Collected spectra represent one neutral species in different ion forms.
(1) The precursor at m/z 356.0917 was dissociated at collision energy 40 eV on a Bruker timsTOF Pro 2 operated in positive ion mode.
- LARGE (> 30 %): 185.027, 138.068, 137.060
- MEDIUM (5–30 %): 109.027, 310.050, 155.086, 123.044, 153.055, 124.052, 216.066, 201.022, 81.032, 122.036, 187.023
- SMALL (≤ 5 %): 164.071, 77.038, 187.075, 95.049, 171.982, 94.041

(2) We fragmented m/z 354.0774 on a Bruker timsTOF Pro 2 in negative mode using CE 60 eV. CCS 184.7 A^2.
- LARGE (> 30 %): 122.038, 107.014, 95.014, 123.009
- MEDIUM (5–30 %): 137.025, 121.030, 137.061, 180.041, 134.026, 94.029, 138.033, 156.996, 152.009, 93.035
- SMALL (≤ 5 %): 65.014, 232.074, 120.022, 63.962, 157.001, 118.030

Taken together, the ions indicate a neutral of 355.0844 from 356.0917 as [M+H]+; 355.0847 from 354.0774 as [M-H]-.
1. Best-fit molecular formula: C14H17N3O6S
2. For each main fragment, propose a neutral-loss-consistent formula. from the [M-H]- precursor, 156.996 C6H5O3S-; 138.033 C5H4N3O2-; 137.061 C8H9O2-; 122.038 C5H4N3O-; 121.030 C7H5O2-
3. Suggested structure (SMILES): CCOC(=O)c1cc(NS(=O)(=O)c2ccc(OC)c(OC)c2)[nH]n1
